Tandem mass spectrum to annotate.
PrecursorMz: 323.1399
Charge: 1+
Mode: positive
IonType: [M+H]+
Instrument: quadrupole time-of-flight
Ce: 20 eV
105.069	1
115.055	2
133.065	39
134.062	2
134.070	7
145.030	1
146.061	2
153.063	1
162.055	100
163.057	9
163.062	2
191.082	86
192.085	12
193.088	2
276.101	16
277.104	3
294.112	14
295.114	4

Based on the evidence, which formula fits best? C19H18N2O3
What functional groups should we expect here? amide; lactam; alcohol; benzene ring
Resolved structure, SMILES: O=C1NCC(C(=O)NC2c3ccccc3CC2O)c2ccccc21
